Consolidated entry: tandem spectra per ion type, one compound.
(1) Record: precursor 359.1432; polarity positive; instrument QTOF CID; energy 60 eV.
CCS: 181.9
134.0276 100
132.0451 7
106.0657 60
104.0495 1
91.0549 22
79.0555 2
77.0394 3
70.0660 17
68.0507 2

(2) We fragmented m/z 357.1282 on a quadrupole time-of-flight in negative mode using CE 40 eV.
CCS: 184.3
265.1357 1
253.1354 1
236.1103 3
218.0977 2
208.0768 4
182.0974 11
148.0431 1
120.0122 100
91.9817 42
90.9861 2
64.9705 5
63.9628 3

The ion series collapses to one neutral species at 358.1359 from 359.1432 as [M+H]+; 358.1355 from 357.1282 as [M-H]-.
Q: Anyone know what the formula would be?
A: C19H22N2O3S
Q: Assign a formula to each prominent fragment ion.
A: from the [M-H]- precursor, 208.0768 C14H10NO-; 182.0974 C13H12N-; 120.0122 C3H6NO2S-; 91.9817 CH2NO2S-; 64.9705 HO2S-
Q: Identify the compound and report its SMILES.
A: O=C(CCN1CCCS1(=O)=O)Nc1ccccc1Cc1ccccc1
Q: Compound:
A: N-(2-benzylphenyl)-3-(1,1-dioxo-1lambda6,2-thiazolidin-2-yl)propanamide
